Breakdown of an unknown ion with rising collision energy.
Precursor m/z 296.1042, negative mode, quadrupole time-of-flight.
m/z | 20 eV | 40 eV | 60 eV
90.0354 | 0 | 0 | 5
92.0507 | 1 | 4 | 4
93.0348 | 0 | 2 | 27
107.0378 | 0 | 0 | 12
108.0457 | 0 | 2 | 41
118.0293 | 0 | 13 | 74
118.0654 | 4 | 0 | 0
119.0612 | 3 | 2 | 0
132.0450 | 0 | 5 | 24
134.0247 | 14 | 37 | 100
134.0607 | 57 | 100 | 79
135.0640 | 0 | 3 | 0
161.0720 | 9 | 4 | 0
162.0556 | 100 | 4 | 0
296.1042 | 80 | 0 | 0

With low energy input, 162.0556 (C9H8NO2-) is the prominent product ion; with high energy input, 134.0247 (C7H4NO2-) is.
1. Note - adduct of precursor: [M-H]-
2. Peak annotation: 162.0556 C9H8NO2-, 134.0607 C8H8NO-, 134.0247 C7H4NO2-, 132.0450 C8H6NO-, 118.0293 C7H4NO-, 108.0457 C6H6NO-, 107.0378 C6H5NO-
3. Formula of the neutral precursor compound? C16H15N3O3
4. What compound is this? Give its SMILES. CC(C(=O)NCc1cccnc1)n1c(=O)oc2ccccc21
5. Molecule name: 2-(2-oxo-2,3-dihydro-1,3-benzoxazol-3-yl)-N-[(pyridin-3-yl)methyl]propanamide
